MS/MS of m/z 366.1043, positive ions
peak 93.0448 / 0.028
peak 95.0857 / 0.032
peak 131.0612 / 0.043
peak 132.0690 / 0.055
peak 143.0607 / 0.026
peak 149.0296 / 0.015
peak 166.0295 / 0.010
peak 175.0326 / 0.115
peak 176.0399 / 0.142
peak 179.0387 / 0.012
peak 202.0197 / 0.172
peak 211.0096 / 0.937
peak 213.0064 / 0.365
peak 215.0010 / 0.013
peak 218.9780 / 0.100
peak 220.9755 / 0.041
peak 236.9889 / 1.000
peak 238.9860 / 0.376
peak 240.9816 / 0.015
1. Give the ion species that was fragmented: [M+H]+
2. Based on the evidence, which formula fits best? C17H20ClN3O2S
3. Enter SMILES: O=C(Nc1cccnc1-c1ccc(Cl)s1)NC1CCC(CO)CC1
4. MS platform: Bruker timsTOF Pro 2
5. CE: 40 eV
6. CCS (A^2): 190.5
